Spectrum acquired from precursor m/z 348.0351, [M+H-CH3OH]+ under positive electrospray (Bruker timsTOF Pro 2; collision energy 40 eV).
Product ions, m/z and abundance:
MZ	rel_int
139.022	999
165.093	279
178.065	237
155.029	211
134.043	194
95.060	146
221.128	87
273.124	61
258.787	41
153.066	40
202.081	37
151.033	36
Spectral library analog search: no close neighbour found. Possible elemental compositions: C17H12ClF2N3O3 (+1.4 ppm), C15H14ClF4N3S (+1.9 ppm), C13H11ClFN9S (+2.6 ppm), C11H14ClF4N3O5 (-4.7 ppm), C13H17NO10S (-8.6 ppm); 157 CHNOPSFCl formulas within 10 ppm. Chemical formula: C17H12ClF2N3O3. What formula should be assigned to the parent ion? C16H9ClF2N3O2+. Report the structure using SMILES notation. COC(=O)c1cc(NCc2noc(-c3cccc(Cl)c3)n2)c(F)cc1F.
